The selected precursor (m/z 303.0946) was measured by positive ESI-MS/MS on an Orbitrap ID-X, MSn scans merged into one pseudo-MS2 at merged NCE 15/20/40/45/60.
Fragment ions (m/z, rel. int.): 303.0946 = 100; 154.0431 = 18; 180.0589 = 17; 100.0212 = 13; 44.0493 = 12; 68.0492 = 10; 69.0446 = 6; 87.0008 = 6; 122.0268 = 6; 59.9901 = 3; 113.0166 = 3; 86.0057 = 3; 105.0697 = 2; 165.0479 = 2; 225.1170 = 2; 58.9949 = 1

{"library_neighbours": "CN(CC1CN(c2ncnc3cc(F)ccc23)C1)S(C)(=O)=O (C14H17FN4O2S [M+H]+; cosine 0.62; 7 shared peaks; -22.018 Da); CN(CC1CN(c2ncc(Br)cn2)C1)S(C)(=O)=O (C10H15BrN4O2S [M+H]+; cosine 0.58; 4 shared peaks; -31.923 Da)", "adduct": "[M+H]+", "formula": "C11H18N4O2S2", "smiles": "CN(CC1CN(c2nc(C3CC3)ns2)C1)S(C)(=O)=O"}
